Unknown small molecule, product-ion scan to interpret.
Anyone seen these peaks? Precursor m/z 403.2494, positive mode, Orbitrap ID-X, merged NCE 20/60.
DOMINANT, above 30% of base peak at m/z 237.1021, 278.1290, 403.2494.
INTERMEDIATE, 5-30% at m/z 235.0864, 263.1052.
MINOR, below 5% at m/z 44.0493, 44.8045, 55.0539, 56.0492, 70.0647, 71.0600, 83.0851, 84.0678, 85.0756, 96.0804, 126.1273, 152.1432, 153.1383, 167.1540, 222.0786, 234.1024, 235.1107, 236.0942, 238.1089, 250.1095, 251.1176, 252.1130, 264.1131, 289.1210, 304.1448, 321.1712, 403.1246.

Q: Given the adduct [M+H]+, what is the neutral mass? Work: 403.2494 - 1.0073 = 402.2421 Da.
Tolerance 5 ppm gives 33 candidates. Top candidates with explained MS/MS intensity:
C17H32ClFN8 -0.3 ppm, 85%
C25H30N4O +0.4 ppm, 98%
C14H35FN6O4S -0.8 ppm, 48%
C19H35ClF4N2 -0.9 ppm, 52%
C13H33F2N8O2P -2.7 ppm, 49%
Scoring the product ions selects C25H30N4O (mass error +0.4 ppm, RDBE 13).
Taking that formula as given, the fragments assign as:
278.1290 C17H16N3O+, loss of C8H15N
263.1052 C16H13N3O+, loss of C9H18N
237.1021 C15H13N2O+, loss of C10H18N2
235.0864 C15H11N2O+, loss of C10H20N2
85.0756 C4H9N2+, loss of C21H22N2O
70.0647 C4H8N+, loss of C21H23N3O
55.0539 C4H7+, loss of C21H24N4O
Substructures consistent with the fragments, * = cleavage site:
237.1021 *c1nc(-c2ccc(OC)cc2)nc2ccccc12
235.0864 *c1nc(-c2ccc(OC)cc2)nc2ccccc12
85.0756 *N1CCN(*)CC1
This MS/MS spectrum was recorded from COc1ccc(-c2nc(N3CCN(C4CCCCC4)CC3)c3ccccc3n2)cc1, which has the formula C25H30N4O.
